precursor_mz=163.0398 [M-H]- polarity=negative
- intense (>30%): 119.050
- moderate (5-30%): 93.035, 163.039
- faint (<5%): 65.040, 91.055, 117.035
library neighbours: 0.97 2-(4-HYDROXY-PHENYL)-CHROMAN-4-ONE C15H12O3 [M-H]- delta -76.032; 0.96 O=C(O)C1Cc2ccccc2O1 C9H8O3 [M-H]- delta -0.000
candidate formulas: C7H10F2S (-0.3 ppm), C9H8O3 (-1.6 ppm), C4H9ClN4O (+3.6 ppm)
formula: C9H8O3
fragments: 119.050 C8H7O-; 93.035 C6H5O-
neutral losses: CO2 (carbon dioxide) to 119.050
np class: Shikimates and Phenylpropanoids / Phenylpropanoids (C6-C3) / Cinnamic acids and derivatives
groups: carboxylic acid, phenol, benzene ring
smiles: O=C(O)C=Cc1ccc(O)cc1
name: p-coumaric acid
reported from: Olea europaea, Vitis vinifera, Malus pumila, Malus domestica and 292 more
instrument: Orbitrap ID-X, MSn scans merged into one pseudo-MS2
collision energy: merged NCE 20/30/40/60
